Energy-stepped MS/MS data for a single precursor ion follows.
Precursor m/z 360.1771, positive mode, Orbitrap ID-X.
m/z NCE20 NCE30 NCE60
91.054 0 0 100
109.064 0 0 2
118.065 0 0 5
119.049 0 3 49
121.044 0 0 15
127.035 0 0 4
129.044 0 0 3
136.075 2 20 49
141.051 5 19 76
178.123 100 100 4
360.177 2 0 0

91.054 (C7H7+) becomes the base peak at high energy, while 178.123 (C11H16NO+) holds that role at low energy.
1. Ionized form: [M+H-H2O]+
2. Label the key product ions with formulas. 178.123 C11H16NO+, 141.051 C8H7F2+, 136.075 C8H10NO+, 121.044 C8H6F+, 119.049 C8H7O+, 91.054 C7H7+
3. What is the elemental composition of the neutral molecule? C21H25F2NO3
4. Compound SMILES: CC(C)Oc1ccc(C(O)CNC(=O)CC(C)c2ccc(F)cc2F)cc1
